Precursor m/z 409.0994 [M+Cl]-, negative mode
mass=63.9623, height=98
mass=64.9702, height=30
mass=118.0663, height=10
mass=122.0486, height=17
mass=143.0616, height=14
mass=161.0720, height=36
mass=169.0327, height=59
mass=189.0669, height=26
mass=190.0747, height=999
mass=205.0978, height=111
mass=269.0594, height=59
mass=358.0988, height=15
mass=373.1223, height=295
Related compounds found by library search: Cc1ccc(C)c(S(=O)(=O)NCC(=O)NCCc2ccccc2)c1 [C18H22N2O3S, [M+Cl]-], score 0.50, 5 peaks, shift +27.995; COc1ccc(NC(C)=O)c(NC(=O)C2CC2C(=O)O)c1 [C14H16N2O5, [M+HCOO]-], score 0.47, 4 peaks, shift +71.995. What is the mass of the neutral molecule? 374.1300. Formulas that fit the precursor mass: C19H22N2O4S (-0.1 ppm), C10H24FN6O4PS (-0.4 ppm), C15H26F3O3PS (+2.0 ppm), C11H21ClF6N4O (-2.2 ppm), C10H21F3N8S2 (+4.6 ppm); 61 CHNOPSFCl formulas within 5 ppm. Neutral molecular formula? C19H22N2O4S. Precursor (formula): C19H22ClN2O4S-. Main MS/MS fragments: 373.1223 C19H21N2O4S-, 205.0978 C11H13N2O2-, 190.0747 C10H10N2O2-. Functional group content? lactam; methoxy; aniline nitrogen; sulfonamide; benzene ring. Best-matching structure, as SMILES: COc1ccc(NS(=O)(=O)CCc2ccccc2)cc1N1CCCC1=O. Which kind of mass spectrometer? Orbitrap ID-X, MSn scans merged into one pseudo-MS2. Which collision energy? stepped or merged NCE 15/20/40/60.
